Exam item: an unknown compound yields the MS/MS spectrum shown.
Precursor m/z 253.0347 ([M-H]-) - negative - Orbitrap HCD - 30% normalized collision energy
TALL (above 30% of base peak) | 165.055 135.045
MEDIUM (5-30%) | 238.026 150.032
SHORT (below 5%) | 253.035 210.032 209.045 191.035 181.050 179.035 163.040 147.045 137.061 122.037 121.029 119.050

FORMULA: C11H10O7
NAME: (+/-)-strobide B
SMILES: c1(C(=O)O)c(O)c(C)c(OC)c2c1C(O)OC2=O
REPORTED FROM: Coccomyces strobi
